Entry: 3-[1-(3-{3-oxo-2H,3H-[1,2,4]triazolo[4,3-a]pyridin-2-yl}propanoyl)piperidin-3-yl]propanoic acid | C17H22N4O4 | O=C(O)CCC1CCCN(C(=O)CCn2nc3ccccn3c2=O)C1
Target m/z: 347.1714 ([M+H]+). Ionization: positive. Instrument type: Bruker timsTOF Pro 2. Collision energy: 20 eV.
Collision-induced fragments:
136.051:9 140.108:3 190.062:100 194.118:5 212.129:10 347.173:69
Ion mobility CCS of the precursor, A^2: 179.3
